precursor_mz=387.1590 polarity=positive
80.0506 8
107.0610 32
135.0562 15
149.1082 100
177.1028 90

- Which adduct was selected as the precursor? [M+H]+
- Monoisotopic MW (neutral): 386.1510
- Provide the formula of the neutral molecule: C20H23ClN4O2
- Major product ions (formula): 177.1028 C10H13N2O+; 149.1082 C9H13N2+; 135.0562 C7H7N2O+; 107.0610 C6H7N2+
- Anyone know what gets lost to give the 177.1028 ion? C10H11ClN2O
- RDB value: 11
- What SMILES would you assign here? CCCn1ncc(C(=O)NC2CCN(c3ccc(Cl)cc3)C2=O)c1C1CC1
- Which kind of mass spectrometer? Bruker timsTOF Pro 2
- Collision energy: 40 eV
- Collision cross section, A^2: 197.6
